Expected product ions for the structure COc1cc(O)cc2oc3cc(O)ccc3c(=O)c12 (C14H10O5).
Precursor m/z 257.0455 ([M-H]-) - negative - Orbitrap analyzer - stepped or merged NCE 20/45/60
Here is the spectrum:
+++ (above 30% of base peak)	257.0443 / 242.0211
++ (5-30%)	214.0267 / 186.0322 / 172.0167 / 158.0375
+ (below 5%)	185.0244 / 170.0374 / 160.0168 / 144.0219
